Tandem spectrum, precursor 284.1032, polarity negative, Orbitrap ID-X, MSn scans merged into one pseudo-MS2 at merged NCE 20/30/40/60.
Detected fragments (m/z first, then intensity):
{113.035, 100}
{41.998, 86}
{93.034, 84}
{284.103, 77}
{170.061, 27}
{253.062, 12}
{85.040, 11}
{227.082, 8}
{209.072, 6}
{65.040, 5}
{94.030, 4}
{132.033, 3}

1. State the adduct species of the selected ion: [M-H]-
2. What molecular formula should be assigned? C15H15N3O3
3. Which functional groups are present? amide, benzene ring, pyridine
4. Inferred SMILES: c1cccc(Oc2cc(C(=O)NCC(=O)NC)ccn2)c1
